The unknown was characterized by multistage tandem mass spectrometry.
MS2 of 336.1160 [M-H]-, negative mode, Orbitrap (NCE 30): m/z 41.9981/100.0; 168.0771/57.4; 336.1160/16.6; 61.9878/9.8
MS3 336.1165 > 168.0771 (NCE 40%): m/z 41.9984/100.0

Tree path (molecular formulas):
C16H16F2N3O3- -(C9H6F2O)-> C7H10N3O2-
Which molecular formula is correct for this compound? C16H17F2N3O3. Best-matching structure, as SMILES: O=C(CCc1cccc(F)c1F)N1CCCC(c2n[nH]c(=O)o2)C1.
